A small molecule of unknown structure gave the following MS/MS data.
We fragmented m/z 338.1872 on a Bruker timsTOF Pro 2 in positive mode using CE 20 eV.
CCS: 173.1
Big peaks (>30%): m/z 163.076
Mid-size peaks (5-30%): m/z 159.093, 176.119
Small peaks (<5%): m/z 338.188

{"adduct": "[M+H]+", "formula": "C20H23N3O2", "groups": "secondary amine; benzene ring; imidazole", "name": "[1-(2,3-dihydro-1,4-benzodioxin-6-yl)ethyl][(1-ethyl-1H-1,3-benzodiazol-2-yl)methyl]amine", "smiles": "CCn1c(CNC(C)c2ccc3c(c2)OCCO3)nc2ccccc21"}
